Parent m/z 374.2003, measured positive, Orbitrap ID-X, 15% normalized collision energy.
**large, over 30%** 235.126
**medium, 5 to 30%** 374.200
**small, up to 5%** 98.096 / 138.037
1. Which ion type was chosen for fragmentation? [M+H]+
2. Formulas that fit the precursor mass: C16H25F2N5O3 (+1.3 ppm), C19H27N5OS (-1.6 ppm), C13H32ClN5O3S (+4.2 ppm); 27 CHNOPSFCl formulas within 5 ppm
3. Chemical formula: C19H27N5OS
4. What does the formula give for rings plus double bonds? 9
5. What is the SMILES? COc1nccnc1N(C)CC1CCN(Cc2nc3c(s2)CCC3)CC1
